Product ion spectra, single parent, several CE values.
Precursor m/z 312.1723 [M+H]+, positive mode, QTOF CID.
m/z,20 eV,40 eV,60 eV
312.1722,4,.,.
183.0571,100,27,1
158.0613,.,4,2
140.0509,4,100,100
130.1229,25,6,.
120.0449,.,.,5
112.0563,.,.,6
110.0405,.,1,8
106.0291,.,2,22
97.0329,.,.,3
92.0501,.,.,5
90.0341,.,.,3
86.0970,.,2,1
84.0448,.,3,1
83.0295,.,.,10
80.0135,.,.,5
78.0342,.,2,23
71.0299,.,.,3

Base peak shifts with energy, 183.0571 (C8H8FN2O2+) first, then 140.0509 (C7H7FNO+) at the top of the ramp.
- Give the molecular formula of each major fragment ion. 183.0571 C8H8FN2O2+; 140.0509 C7H7FNO+; 130.1229 C7H16NO+; 106.0291 C6H4NO+; 78.0342 C5H4N+
- Elemental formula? C15H22FN3O3
- Structure, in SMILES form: CCC1CN(C(=O)NCc2nccc(OC)c2F)CCCO1
